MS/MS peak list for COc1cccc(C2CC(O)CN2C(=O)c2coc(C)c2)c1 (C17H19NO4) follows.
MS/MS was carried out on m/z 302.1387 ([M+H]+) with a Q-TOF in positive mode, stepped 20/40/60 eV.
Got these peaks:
• 81.0337 — 5 "C5H5O+"
• 109.0289 — 100 "C6H5O2+"
• 115.0541 — 2 "C9H7+"
• 116.0619 — 2 "C9H8+"
• 126.0552 — 3 "C6H8NO2+"
• 127.0547 — 4 "C10H7+"
• 135.0808 — 2 "C9H11O+"
• 144.0575 — 11 "C10H8O+"
• 159.0810 — 27 "C11H11O+"
• 168.0663 — 8 "C8H10NO3+"
• 194.0820 — 3 "C10H12NO3+"
• 302.1398 — 53 "C17H20NO4+"
Ion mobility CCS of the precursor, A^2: 169.8
